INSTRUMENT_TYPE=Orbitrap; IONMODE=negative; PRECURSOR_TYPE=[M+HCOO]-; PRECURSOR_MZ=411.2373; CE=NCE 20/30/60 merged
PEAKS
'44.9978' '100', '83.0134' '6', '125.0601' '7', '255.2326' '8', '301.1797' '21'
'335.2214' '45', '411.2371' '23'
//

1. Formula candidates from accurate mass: C15H35N4O4P (-1.4 ppm), C15H27FN10 (-3.6 ppm), C21H34O5 (-4.2 ppm), C17H30F4N4 (-4.3 ppm); 13 CHNOPSFCl formulas within 5 ppm
2. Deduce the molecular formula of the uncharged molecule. C21H34O5
3. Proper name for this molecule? Allotetrahydrocortisol
4. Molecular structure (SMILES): CC12CCC(O)CC1CCC1C2C(O)CC2(C)C1CCC2(O)C(=O)CO
